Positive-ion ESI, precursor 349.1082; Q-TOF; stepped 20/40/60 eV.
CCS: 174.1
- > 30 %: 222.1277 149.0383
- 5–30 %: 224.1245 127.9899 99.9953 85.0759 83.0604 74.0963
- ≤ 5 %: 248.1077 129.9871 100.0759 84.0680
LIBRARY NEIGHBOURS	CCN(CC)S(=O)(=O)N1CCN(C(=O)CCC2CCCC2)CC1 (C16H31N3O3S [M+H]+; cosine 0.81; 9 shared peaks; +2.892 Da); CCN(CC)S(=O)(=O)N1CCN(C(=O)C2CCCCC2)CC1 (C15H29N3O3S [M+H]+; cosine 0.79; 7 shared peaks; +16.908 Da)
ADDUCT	[M+H]+
CANDIDATE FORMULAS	C8H22Cl2N8OS (-1.5 ppm), C12H23Cl2FN2O4 (-2.8 ppm), C13H21ClN4O3S (-3.9 ppm); 104 CHNOPSFCl formulas within 10 ppm
FORMULA	C13H21ClN4O3S
GROUPS	amide, sulfonamide, piperazine, aryl chloride
SMILES	CCN(CC)S(=O)(=O)N1CCN(C(=O)c2cc(Cl)c[nH]2)CC1
NAME	4-(4-chloro-1H-pyrrole-2-carbonyl)-N,N-diethylpiperazine-1-sulfonamide
